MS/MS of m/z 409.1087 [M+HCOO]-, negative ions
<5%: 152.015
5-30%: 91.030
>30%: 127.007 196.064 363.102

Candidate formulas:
C9H20Cl2F2N8O (-0.1 ppm), C17H18ClFN4O2 (+0.7 ppm), C10H26ClN4O4PS (+1.1 ppm), C22H17FO4 (-1.6 ppm); 62 CHNOPSFCl formulas within 5 ppm
Based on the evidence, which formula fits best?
C17H18ClFN4O2
Can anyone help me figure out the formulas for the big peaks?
363.102 C17H17ClFN4O2-; 196.064 C9H11ClN3-; 127.007 C5H4ClN2-
What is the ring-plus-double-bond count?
10
Connectivity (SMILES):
COc1ccc(NC(=O)N2CCN(c3ccncc3Cl)CC2)cc1F
MS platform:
Orbitrap ID-X, MSn scans merged into one pseudo-MS2
Which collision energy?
stepped or merged NCE 15/20/40/60
